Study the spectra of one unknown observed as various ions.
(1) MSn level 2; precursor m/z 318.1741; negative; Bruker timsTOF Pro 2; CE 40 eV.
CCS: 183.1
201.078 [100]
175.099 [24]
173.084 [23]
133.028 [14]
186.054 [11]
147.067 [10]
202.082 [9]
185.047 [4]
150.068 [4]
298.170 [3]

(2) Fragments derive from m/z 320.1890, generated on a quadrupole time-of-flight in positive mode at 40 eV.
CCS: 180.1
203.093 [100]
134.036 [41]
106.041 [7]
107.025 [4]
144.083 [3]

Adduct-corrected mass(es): 319.1814 from 318.1741 as [M-H]-; 319.1817 from 320.1890 as [M+H]+.
1. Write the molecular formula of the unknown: C16H22FN5O
2. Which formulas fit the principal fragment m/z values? from the [M-H]- precursor, 201.078 C10H9N4O-, 186.054 C9H6N4O-, 185.047 C9H5N4O-, 175.099 C9H11N4-, 173.084 C9H9N4-
3. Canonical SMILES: CC(C)c1nnc2ccc(NC(=O)N3CCCC(C)(F)C3)cn12
